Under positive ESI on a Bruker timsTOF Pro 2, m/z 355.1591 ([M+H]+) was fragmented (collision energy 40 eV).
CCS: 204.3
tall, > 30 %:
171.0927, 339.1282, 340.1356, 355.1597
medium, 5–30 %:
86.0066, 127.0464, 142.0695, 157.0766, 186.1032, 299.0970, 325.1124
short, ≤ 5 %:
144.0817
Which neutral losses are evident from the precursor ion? CH3 (a methyl radical) to 340.1356
Q: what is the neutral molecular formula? C19H22N4OS
Annotation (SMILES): Cn1nccc1-c1ccc(CNC(=O)c2cnc(C(C)(C)C)s2)cc1
